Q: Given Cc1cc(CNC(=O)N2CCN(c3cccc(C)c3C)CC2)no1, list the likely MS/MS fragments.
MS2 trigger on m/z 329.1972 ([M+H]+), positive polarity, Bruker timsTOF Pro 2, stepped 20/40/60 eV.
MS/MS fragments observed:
131.073; 6 [C9H9N+]
132.081; 12 [C9H10N+]
133.089; 11 [C9H11N+]
146.097; 8 [C10H12N+]
148.113; 20 [C10H14N+]
191.155; 100 [C12H19N2+]
217.134; 28 [C13H17N2O+]
